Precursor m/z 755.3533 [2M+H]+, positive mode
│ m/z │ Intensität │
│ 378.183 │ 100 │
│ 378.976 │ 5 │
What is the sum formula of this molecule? C22H23N3O3. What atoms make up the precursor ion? C44H47N6O6+. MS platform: Bruker timsTOF Pro 2. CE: 60 eV. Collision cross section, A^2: 286.3.
